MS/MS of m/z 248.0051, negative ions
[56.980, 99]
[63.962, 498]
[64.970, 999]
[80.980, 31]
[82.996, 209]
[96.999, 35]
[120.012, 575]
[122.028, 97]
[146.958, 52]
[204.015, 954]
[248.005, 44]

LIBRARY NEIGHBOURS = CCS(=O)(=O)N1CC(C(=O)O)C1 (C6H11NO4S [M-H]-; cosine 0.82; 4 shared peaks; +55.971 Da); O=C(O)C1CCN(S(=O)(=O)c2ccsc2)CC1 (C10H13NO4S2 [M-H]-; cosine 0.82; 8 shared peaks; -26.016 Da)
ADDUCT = [M-H]-
CANDIDATE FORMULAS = C10H10Cl2FNO (+0.1 ppm), C9H10ClFNO2P (+0.8 ppm), C7H7NO9 (+1.2 ppm), C8H11NO4S2 (-2.3 ppm), C7H11Cl2F2NO2 (-4.5 ppm); 15 CHNOPSFCl formulas within 5 ppm
FORMULA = C8H11NO4S2
FRAGMENTS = 204.015 C7H10NO2S2-; 146.958 C4H3O2S2-; 122.028 C3H8NO2S-; 120.012 C3H6NO2S-; 82.996 C4H3S-; 80.980 C4HS-; 64.970 HO2S-; 63.962 O2S-
NEUTRAL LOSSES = CO2 (carbon dioxide) to 204.015
NAME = 4-(propylsulfamoyl)thiophene-2-carboxylic acid
SMILES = O=C(O)c1cc(S(=O)(=O)NCCC)cs1
INSTRUMENT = Orbitrap ID-X, MSn scans merged into one pseudo-MS2
COLLISION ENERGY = stepped or merged NCE 15/20/40/60
